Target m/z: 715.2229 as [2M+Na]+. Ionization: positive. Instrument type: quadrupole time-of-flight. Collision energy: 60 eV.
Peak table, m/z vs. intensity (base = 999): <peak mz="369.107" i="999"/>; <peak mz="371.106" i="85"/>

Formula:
C15H20F2N2O3S
Predicted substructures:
amide, sulfonamide, benzene ring, piperidine, aryl fluoride
Write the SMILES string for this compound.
C1CCN(C(=O)Cc2cc(F)ccc2F)CC1CNS(C)(=O)=O
Identify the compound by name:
N-({1-[2-(2,5-difluorophenyl)acetyl]piperidin-3-yl}methyl)methanesulfonamide
